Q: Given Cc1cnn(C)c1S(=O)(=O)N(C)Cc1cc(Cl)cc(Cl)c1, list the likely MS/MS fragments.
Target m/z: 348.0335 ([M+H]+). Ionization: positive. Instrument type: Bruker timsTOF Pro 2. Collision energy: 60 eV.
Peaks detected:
158.977 999
123.000 239
95.061 105
124.008 91
97.077 72
124.088 64
89.039 54
81.045 54
99.001 47
132.961 46
68.051 27
